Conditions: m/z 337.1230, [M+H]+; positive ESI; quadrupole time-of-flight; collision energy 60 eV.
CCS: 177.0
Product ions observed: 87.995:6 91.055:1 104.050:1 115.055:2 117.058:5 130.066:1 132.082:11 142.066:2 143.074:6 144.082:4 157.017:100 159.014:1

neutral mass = 336.1153
formula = C16H18ClFN4O
fragments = 157.017 C6H6ClN2O+; 132.082 C6H11FNO+
rdbe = 9
groups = amide, pyridine, piperidine, pyrazole, aryl chloride
smiles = Cc1c(Cl)c(C(=O)N2CCC(F)(c3cccnc3)CC2)nn1C
